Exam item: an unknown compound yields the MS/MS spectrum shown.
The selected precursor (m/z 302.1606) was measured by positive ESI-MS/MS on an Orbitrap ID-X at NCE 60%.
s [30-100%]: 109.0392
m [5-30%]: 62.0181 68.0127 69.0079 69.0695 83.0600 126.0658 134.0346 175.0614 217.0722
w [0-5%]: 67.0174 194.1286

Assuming [M+H]+, what neutral mass results? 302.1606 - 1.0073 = 301.1533 Da.
Candidate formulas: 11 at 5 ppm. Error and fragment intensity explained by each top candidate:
C10H20ClN9 +1.0 ppm, 14%
C15H19N5O2 -1.8 ppm, 97%
C10H22F3N5S -4.9 ppm, 15%
m/z 109.0392 -> C5H5N2O+ (from C15H19N5O2); no match within C10H22F3N5S.
Record: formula C15H19N5O2; mass accuracy -1.8 ppm; RDBE 9; chosen by fragment support.
Sub-formulas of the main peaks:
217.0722 C10H9N4O2+, loss of C5H11N
194.1286 C10H16N3O+, loss of C5H4N2O
175.0614 C8H7N4O+, loss of C7H13NO
134.0346 C6H4N3O+, loss of C9H16N2O
126.0658 C5H8N3O+, loss of C10H12N2O
109.0392 C5H5N2O+, loss of C10H15N3O
83.0600 C4H7N2+, loss of C11H13N3O2
69.0695 C5H9+, loss of C10H11N5O2
68.0127 C3H2NO+, loss of C12H18N4O
Conclusion: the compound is Cc1cc(=O)nc(-n2ncc(C(=O)NC3CCCC3)c2C)[nH]1, formula C15H19N5O2.
Alternative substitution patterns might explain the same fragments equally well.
